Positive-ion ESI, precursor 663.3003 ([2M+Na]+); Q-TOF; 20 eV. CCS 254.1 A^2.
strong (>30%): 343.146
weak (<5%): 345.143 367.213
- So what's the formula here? C17H24N2O2S
